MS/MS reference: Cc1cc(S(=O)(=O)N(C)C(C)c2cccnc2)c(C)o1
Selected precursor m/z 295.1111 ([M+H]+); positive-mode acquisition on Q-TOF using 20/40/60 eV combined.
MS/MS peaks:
295.1118 (100.0)
121.0764 (84.5)
106.0655 (26.1)
80.0500 (14.7)
108.0811 (14.2)
94.0656 (10.8)
79.0422 (5.2)
135.0920 (4.2)
93.0577 (4.0)
104.0498 (3.8)
136.0997 (3.5)
159.0114 (2.6)
